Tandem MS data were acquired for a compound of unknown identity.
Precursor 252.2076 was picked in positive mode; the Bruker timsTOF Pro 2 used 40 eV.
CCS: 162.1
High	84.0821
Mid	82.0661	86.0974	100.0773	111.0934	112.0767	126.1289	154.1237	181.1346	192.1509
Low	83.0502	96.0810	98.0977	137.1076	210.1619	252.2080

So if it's [M+H]+, the molecule itself is 252.2076 - 1.0073 = 251.2003 Da.
Accurate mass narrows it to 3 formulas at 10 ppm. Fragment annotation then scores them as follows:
C14H25N3O +2.2 ppm, 100%
C11H26FN3O2 -2.3 ppm, 4%
C7H22FN9 +8.4 ppm, 63%
The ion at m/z 126.1289 discriminates the candidates: C14H25N3O gives C8H16N+, while C7H22FN9 offers no subformula.
Since C14H25N3O explains more fragment intensity than any rival, it was chosen (+2.2 ppm, RDBE 4).
Interpretation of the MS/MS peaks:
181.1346 C10H17N2O+, loss of C4H9N
154.1237 C9H16NO+, loss of C5H10N2
126.1289 C8H16N+, loss of C6H10N2O
112.0767 C6H10NO+, loss of C8H16N2
111.0934 C6H11N2+, loss of C8H15NO
100.0773 C5H10NO+, loss of C9H16N2
86.0974 C5H12N+, loss of C9H14N2O
84.0821 C5H10N+, loss of C9H16N2O; tetrahydropyridinium (piperidine type)
82.0661 C5H8N+, loss of C9H18N2O
Suggested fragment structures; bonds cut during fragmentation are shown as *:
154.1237 *C(=O)C1CCCN(C(C)C)C1
126.1289 *C1CCCN(C(C)C)C1
112.0767 *C(=O)C1CCCN(*)C1
100.0773 *CC(CC)NC(*)=O
Identity: N-(1-cyanobutan-2-yl)-1-(propan-2-yl)piperidine-3-carboxamide, C14H25N3O, structure CCC(CC#N)NC(=O)C1CCCN(C(C)C)C1.
